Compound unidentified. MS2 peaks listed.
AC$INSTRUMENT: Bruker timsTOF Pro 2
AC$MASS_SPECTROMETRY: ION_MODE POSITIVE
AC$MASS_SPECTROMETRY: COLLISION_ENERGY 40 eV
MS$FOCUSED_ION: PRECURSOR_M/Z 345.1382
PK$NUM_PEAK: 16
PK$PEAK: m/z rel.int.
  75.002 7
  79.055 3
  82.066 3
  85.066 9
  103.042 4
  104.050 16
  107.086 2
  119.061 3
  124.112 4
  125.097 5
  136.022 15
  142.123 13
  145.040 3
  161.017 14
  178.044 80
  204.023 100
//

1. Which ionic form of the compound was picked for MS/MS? [M+H]+
2. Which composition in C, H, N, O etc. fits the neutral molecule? C17H20N4O2S
3. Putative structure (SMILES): O=C(Nc1nnc(-c2ccccc2)s1)NC1(C2CCCCO2)CC1
